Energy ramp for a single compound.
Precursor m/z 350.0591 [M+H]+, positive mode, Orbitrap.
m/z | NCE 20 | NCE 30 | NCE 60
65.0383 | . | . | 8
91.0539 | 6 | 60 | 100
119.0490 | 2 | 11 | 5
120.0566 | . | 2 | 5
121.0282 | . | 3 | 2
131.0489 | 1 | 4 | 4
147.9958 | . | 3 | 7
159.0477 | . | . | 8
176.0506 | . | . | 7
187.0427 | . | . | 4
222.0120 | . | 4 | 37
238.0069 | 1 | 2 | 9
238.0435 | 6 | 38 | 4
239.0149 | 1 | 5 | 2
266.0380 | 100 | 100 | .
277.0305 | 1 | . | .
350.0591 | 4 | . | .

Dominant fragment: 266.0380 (C13H10ClFNO2+) at low energy, 91.0539 (C7H7+) at high energy.
Q: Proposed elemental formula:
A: C17H13ClFNO4
Q: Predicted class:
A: 2-phenoxypropionic acid esters
Q: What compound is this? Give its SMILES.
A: C#CCOC(=O)C(C)Oc1ccc(Oc2ncc(Cl)cc2F)cc1
Q: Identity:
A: Clodinafop-Propargyl
